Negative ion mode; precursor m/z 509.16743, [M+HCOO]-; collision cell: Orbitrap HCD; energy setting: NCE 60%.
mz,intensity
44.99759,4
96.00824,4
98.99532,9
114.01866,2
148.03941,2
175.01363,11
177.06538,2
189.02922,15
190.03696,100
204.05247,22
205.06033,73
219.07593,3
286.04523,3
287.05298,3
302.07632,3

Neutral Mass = 464.1696
Precursor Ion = C25H25N4O8-
Fragments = 44.99759 CHO2-
Formula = C24H24N4O6
Rdbe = 15
Class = Organic acids and derivatives / Carboxylic acids and derivatives
Groups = ester; amide; methoxy; benzene ring; indole; pyrimidine
Smiles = COC(=O)C(Cc1c[nH]c2ccccc12)NC(=O)Cn1cnc2cc(OC)c(OC)cc2c1=O
